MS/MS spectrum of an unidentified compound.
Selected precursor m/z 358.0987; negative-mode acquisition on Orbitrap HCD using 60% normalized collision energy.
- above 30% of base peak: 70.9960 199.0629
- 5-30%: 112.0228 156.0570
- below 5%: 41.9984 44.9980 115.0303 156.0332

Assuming [M+HCOO]-, what neutral mass results? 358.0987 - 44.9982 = 313.1005 Da.
Within 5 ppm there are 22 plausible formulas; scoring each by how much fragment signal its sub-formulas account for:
C12H16FN5O2S -1.2 ppm, 100%
C7H17ClFN9S +1.5 ppm, 99%
C15H15N5OS +2.4 ppm, 100%
C13H20N3O2PS -2.8 ppm, 100%
Equal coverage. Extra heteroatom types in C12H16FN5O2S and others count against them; C15H15N5OS stands (+2.4 ppm, RDBE 11).
What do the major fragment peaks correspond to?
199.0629 C10H7N4O-, loss of C6H9NO2S
156.0570 C9H6N3-, loss of C7H10N2O3S
112.0228 C5H6NS-, loss of C11H10N4O3
41.9984 CNO-, loss of C15H16N4O2S; cyanate
Formula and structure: C15H15N5OS; Cc1nc(-c2cccc(NC(=O)c3sc(C)nc3C)c2)n[nH]1
